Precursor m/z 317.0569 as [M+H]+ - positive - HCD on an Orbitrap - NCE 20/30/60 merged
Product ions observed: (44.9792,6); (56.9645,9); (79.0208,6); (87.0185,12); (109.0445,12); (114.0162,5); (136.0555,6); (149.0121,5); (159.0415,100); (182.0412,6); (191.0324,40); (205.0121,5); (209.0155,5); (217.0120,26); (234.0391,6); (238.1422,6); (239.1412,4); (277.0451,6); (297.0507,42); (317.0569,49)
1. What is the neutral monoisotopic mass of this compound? 316.0493
2. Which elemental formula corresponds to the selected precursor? C13H12F3N2O2S+
3. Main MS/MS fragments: 297.0507 C13H11F2N2O2S+, 277.0451 C13H10FN2O2S+, 159.0415 C8H6F3+, 109.0445 C7H6F+, 44.9792 CHS+
4. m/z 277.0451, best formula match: C13H10FN2O2S+
5. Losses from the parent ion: FH (hydrogen fluoride) to 297.0507
6. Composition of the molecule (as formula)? C13H11F3N2O2S
7. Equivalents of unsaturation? 8
8. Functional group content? thioether; benzene ring; pyrimidine; trifluoromethyl
9. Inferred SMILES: O=c1cc(CSCc2cccc(C(F)(F)F)c2)[nH]c(=O)[nH]1
10. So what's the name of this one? 6-({[3-(trifluoromethyl)benzyl]sulfanyl}methyl)-2,4(1H,3H)-pyrimidinedione
